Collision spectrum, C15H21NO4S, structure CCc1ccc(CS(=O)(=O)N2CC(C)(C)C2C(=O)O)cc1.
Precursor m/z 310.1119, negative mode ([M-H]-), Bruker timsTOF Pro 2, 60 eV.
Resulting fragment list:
Peak m/z  abundance  Ion
63.9638  13  O2S-
72.0110  40  C2H2NO2-
79.9578  6  O3S-
99.0452  96  C5H7O2-
128.0714  100  C6H10NO2-
